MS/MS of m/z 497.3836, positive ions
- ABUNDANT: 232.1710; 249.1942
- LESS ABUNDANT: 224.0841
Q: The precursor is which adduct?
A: [2M+H]+
Q: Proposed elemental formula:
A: C15H24N2O
Q: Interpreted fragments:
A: 249.1942 C15H25N2O+, 232.1710 C15H22NO+
Q: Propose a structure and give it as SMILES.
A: NC1CC2CC(C(=O)NC3CCC=CCC3)CC12
Q: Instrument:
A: Bruker timsTOF Pro 2
Q: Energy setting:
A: stepped 20/40/60 eV
Q: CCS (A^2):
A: 236.7
